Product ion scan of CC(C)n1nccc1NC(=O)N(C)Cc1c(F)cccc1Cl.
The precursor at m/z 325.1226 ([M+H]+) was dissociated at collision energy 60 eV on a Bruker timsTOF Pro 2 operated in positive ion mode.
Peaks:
# tall [>30%]
110.0351 [C4H4N3O+], 143.0064 [C7H5ClF+]
# medium [5-30%]
82.0401 [C3H4N3+], 107.0295 [C7H4F+], 108.0369 [C7H5F+]
# short [<5%]
116.9904
CCS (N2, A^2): 171.2
